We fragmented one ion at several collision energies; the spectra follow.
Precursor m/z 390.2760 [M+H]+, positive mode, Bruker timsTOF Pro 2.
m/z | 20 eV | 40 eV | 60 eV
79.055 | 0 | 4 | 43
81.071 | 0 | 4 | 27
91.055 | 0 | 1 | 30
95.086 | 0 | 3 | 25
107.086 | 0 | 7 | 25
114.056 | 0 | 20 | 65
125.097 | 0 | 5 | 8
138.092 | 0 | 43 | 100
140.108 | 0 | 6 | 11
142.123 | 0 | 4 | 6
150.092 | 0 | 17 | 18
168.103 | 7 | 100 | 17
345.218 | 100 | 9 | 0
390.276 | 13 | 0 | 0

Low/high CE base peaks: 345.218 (C20H29N2O3+) / 138.092 (C8H12NO+).
Fragments: 345.218 C20H29N2O3+; 168.103 C9H14NO2+; 150.092 C9H12NO+; 140.108 C8H14NO+; 138.092 C8H12NO+; 107.086 C8H11+; 95.086 C7H11+; 91.055 C7H7+
Formula: C22H35N3O3
Smiles: O=C(NCC(c1ccc(OC(C)C)cc1)N(C)C)N1CCC2(CCCOC2)C1
